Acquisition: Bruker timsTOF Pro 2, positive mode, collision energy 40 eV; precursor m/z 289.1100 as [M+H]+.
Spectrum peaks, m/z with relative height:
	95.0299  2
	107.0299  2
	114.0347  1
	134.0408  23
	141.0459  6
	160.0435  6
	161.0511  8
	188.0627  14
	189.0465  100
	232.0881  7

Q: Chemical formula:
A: C14H13FN4O2
Q: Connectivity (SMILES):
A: c1cc(F)ccc1-n1ccc(C(=O)N2CCNC(=O)C2)n1
